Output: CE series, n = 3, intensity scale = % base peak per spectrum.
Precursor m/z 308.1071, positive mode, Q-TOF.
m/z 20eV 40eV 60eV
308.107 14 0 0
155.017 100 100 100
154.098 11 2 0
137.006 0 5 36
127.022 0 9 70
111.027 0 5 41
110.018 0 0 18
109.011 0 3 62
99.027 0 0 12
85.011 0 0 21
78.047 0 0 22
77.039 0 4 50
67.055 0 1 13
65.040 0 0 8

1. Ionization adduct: [M+H]+
2. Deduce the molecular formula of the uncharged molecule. C14H17N3O3S
3. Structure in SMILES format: Cc1nc(C2CCN(Cc3cc(C(=O)O)sc3C)C2)no1
